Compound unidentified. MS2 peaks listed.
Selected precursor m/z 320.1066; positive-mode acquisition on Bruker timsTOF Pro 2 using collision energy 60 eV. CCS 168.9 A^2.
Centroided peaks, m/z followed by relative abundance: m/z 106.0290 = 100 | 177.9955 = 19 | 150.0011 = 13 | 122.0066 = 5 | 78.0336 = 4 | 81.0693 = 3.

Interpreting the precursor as [M+H]+ gives M = 320.1066 - 1.0073, i.e. 319.0993 Da.
Taking C15H17N3O3S from the 60 candidates at 10 ppm (+0.8 ppm error, RDBE 9).
Explaining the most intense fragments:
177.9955 C8H4NO2S+, loss of C7H14N2O
150.0011 C7H4NOS+, loss of C8H14N2O2
122.0066 C6H4NS+, loss of C9H14N2O3
106.0290 C6H4NO+, loss of C9H14N2O2S
78.0336 C5H4N+, loss of C10H14N2O3S
All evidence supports C15H17N3O3S with the connectivity CC1CCC(C(N)=O)CN1C(=O)c1csc(-c2ccco2)n1.
